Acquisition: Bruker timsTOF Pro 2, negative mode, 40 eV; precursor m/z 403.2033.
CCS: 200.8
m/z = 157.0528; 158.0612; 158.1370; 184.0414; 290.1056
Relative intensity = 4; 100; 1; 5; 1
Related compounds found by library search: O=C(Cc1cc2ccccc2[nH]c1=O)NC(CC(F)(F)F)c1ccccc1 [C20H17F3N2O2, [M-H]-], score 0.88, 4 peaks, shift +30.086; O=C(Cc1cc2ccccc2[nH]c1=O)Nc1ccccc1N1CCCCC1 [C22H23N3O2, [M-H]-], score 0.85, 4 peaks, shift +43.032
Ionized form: [M-H]-
Formula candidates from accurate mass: C18H28N8OS (-0.3 ppm), C25H28N2O3 (+1.4 ppm), C16H35Cl2FN4O2 (-3.8 ppm), C22H32N2O3S (-6.9 ppm), C18H35ClF2O5 (-8.7 ppm); 86 CHNOPSFCl formulas within 10 ppm
Best-fit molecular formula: C25H28N2O3
Any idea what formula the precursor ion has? C25H27N2O3-
Exercise: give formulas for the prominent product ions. 184.0414 C11H6NO2-, 158.0612 C10H8NO-, 157.0528 C10H7NO-
Which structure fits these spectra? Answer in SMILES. O=C(Cc1cc2ccccc2[nH]c1=O)NC(c1ccccc1)C1(CO)CCCCC1
